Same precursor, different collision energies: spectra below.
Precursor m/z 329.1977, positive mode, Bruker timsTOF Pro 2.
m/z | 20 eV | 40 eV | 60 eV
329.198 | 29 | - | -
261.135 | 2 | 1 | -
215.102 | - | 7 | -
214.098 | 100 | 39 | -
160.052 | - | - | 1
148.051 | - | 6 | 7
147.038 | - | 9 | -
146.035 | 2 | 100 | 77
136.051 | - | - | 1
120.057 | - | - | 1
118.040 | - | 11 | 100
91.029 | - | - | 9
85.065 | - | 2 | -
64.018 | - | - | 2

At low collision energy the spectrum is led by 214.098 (C12H12N3O+); at high energy, 118.040 (C6H4N3+) takes over.
{"adduct": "[M+H]+", "fragments": "214.098 C12H12N3O+, 146.035 C7H4N3O+, 118.040 C6H4N3+", "formula": "C18H24N4O2", "smiles": "c1nc2c(cnn2C2CCCC2)cc1C(=O)N(C)C1CC(OC)C1"}
